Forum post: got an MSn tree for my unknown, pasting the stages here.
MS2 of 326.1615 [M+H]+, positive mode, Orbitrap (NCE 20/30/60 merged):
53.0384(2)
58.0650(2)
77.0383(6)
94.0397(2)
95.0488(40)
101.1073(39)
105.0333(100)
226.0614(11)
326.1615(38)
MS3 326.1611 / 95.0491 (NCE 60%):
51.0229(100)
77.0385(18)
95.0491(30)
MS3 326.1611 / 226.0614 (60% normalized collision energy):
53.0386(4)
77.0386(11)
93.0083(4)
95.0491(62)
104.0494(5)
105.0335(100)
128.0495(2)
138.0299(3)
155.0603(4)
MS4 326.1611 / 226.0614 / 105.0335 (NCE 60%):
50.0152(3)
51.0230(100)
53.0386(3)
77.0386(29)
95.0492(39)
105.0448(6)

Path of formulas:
C17H20N5O2+, minus C11H13N5O gives C6H7O+
FORMULA: C17H19N5O2
SMILES: Nc1nccnc1C(=O)N1CCCN(C(=O)c2ccccc2)CC1
